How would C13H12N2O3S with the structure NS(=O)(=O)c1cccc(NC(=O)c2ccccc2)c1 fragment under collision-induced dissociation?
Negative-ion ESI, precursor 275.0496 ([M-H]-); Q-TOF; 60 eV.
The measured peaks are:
61.9709; 4%,
63.9631; 7%,
77.9655; 41%,
79.9812; 35%,
90.0359; 100%,
133.0412; 9%,
134.0246; 2%,
134.0283; 2%,
144.0450; 2%,
153.9964; 8%,
194.0619; 3%,
195.0689; 3%
CCS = 163.1
